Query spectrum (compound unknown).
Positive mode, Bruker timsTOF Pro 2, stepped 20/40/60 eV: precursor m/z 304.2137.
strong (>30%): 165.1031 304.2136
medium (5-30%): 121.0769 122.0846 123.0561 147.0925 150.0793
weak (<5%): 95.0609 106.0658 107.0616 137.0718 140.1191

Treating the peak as [M+H]+ leaves a neutral of 304.2137 - 1.0073 = 303.2064 Da.
Q: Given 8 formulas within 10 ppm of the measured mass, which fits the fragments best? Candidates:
C16H25N5O +1.7 ppm, 100%
C13H26FN5O2 -2.1 ppm, 13%
C14H30N3O2P -3.8 ppm, 13%
C13H29N5OS -9.4 ppm, 10%
Formula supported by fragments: C16H25N5O, +1.7 ppm, RDBE 7.
Product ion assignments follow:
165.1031 C9H13N2O+, loss of C7H13N3
147.0925 C9H11N2+, loss of C7H15N3O
140.1191 C7H14N3+, loss of C9H12N2O
123.0561 C6H7N2O+, loss of C10H19N3
122.0846 C7H10N2+, loss of C9H16N3O
121.0769 C7H9N2+, loss of C9H17N3O
106.0658 C7H8N+, loss of C9H18N4O
Pieces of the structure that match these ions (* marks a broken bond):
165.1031 *C(=O)c1cn(C)nc1C(C)(C)C
140.1191 *Nc1cc(CCC)nn1C
122.0846 *c1cc(CCC)nn1C
121.0769 *c1cc(CCC)nn1C
This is 3-tert-butyl-1-methyl-N-(1-methyl-3-propyl-1H-pyrazol-5-yl)-1H-pyrazole-4-carboxamide (C16H25N5O): CCCc1cc(NC(=O)c2cn(C)nc2C(C)(C)C)n(C)n1
